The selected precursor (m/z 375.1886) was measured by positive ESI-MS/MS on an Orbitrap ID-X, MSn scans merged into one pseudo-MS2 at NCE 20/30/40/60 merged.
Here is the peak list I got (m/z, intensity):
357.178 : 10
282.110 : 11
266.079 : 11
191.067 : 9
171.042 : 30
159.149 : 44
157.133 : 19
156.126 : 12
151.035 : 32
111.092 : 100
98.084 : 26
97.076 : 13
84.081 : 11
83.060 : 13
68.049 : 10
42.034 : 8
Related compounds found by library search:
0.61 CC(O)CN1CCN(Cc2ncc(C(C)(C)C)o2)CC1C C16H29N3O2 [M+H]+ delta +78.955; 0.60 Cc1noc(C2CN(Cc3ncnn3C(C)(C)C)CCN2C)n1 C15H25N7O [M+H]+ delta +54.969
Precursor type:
[M+H]+
Neutral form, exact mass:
374.1817
Identify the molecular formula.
C18H25F3N2O3
Enter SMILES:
CC(O)CN1CCN(C(=O)C(C)(O)c2ccccc2C(F)(F)F)CC1C
